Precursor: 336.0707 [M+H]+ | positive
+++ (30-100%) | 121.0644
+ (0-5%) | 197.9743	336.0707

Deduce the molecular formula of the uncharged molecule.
C15H18BrN3O
Which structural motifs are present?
methoxy, tertiary amine, benzene ring, pyrazole, aryl bromide
Annotation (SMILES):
COc1ccc(CN2CC(Cn3cc(Br)cn3)C2)cc1
Compound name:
4-bromo-1-({1-[(4-methoxyphenyl)methyl]azetidin-3-yl}methyl)-1H-pyrazole
Instrument:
Orbitrap ID-X
Energy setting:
30% (normalized)
